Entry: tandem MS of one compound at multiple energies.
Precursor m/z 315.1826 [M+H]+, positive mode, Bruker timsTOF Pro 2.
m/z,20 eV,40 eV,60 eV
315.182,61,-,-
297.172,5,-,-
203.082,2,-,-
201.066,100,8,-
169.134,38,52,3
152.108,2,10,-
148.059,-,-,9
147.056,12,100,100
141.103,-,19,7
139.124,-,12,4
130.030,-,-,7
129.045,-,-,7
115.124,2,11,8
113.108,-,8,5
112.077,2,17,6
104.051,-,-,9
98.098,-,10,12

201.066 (C11H9N2O2+) dominates at low energy and 147.056 (C8H7N2O+) at high energy.
Q: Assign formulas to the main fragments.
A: 201.066 C11H9N2O2+; 169.134 C9H17N2O+; 147.056 C8H7N2O+; 141.103 C7H13N2O+; 139.124 C8H15N2+; 115.124 C6H15N2+; 112.077 C6H10NO+; 98.098 C6H12N+
Q: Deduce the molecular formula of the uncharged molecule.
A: C17H22N4O2
Q: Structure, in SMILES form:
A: CC1CN(C(=O)CCn2cnc3ccccc3c2=O)CC(C)N1
